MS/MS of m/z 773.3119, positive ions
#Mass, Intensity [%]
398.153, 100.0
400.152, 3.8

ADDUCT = [2M+Na]+
FORMULA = C19H25N3O3S
INSTRUMENT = Bruker timsTOF Pro 2
COLLISION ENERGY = 20/40/60 eV combined
CCS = 271.9
